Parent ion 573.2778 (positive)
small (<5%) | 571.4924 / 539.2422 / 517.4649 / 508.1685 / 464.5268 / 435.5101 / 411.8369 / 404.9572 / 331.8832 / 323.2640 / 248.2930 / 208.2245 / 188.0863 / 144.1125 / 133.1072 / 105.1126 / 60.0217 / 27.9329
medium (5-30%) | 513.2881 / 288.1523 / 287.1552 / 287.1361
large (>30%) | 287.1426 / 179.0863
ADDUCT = [2M+H]+
NEUTRAL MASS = 286.1351
FORMULA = C13H22N2O3S
INSTRUMENT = Bruker timsTOF Pro 2
COLLISION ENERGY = 20/40/60 eV combined
CCS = 222.6
